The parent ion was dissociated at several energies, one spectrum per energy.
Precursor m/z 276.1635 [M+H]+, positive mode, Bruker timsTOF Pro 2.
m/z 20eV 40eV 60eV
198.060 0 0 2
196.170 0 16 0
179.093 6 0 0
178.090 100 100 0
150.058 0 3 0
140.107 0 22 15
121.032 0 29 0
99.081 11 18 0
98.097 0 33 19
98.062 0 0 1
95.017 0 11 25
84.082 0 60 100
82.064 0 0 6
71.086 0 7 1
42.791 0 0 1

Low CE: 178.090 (C7H16NO2S+) most intense. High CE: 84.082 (C5H10N+) most intense.
Annotated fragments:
196.170 C12H22NO+, 178.090 C7H16NO2S+, 140.107 C8H14NO+, 121.032 C4H9O2S+, 99.081 C6H11O+, 98.097 C6H12N+, 95.017 C2H7O2S+, 84.082 C5H10N+
State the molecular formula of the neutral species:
C13H25NO3S
Report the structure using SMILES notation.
C(C)(CS(C)(=O)=O)N(C(=O)CC(C)(C)C)C1CC1
